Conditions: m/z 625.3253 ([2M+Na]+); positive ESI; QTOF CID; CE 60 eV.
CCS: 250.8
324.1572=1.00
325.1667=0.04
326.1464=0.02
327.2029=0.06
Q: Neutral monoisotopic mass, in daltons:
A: 301.1678
Q: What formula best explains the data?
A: C18H23NO3
Q: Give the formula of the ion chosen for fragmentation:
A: C36H46N2NaO6+
